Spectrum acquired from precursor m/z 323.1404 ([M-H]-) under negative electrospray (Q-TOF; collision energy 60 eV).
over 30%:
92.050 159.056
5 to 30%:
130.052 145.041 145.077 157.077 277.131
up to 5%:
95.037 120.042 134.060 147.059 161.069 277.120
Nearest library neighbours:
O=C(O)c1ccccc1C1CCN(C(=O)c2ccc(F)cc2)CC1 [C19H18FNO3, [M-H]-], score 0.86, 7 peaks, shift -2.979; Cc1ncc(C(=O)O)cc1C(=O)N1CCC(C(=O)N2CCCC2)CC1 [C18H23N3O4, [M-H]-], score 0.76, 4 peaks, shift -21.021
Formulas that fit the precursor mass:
C19H20N2O3 (+0.9 ppm), C12H25FN4OS2 (+7.1 ppm), C13H25ClN2O5 (+7.6 ppm), C15H26ClFO4 (-8.3 ppm), C16H30Cl2S (+9.7 ppm); 44 CHNOPSFCl formulas within 10 ppm
What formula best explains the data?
C19H20N2O3
Q: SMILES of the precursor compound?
Cc1ccc(C(=O)N2CCC(c3ccccc3C(=O)O)CC2)cn1
What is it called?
2-[1-(6-methylpyridine-3-carbonyl)piperidin-4-yl]benzoic acid
